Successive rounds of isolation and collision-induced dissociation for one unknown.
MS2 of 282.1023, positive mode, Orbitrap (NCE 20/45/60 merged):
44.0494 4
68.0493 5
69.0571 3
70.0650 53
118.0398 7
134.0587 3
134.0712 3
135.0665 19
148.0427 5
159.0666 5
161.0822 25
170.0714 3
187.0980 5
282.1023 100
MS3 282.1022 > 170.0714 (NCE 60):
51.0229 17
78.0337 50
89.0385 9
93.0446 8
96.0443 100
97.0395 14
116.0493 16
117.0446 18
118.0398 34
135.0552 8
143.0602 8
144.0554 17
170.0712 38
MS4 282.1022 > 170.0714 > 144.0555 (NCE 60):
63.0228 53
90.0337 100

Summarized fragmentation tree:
C11H16N5O2S+ -(CH8N2O2S)-> C10H8N3+ -(C2H2)-> C8H6N3+
Adduct	[M+H]+
Formula	C11H15N5O2S
Smiles	CS(=O)(=O)NC1CC(Nc2ncnc3[nH]ccc23)C1
